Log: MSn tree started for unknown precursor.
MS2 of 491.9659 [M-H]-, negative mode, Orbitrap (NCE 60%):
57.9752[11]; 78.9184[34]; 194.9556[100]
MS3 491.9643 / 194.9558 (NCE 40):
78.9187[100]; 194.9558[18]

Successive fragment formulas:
C22H11BrN3O4S-, minus C15H7NO4S gives C7H4BrN2-
formula	C22H12BrN3O4S
name	Bioymifi
smiles	N=C1SC(=Cc2ccc(-c3ccc4c(c3)C(=O)NC4=O)o2)C(=O)N1c1ccc(Br)cc1
